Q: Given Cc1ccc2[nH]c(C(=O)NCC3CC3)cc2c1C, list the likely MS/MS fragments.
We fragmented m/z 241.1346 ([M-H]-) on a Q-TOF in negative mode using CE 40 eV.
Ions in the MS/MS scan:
[129.059,10][C9H7N-] [142.067,15][C10H8N-] [143.074,14][C10H9N-] [144.082,100][C10H10N-]
